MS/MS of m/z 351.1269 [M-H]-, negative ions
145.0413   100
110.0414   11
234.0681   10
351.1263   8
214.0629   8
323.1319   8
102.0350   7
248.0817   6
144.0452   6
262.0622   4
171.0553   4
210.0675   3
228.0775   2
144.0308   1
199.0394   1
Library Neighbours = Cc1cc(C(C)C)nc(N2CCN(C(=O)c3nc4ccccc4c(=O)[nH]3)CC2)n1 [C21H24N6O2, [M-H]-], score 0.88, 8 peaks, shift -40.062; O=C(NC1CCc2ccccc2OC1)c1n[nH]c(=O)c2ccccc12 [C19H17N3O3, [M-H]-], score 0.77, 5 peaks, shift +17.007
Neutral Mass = 352.1336
Formula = C19H17FN4O2
Fragments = 323.1319 C18H16FN4O-, 214.0629 C11H8N3O2-, 171.0553 C10H7N2O-, 110.0414 C6H5FN-, 102.0350 C7H4N-
Neutral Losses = CO (carbon monoxide) to 323.1319
Rdbe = 13
Smiles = O=C(c1nc2ccccc2c(=O)[nH]1)N1CCN(c2ccccc2F)CC1
Instrument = Bruker timsTOF Pro 2
Collision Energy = 40 eV
Ccs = 188.5
